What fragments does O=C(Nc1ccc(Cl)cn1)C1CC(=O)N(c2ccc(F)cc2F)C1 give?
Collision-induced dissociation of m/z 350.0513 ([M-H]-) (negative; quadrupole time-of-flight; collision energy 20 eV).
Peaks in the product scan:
127.0064[2]
162.0357[2]
166.0066[7]
190.0314[4]
209.0121[100]
210.0371[8]
222.0375[2]
350.0515[40]
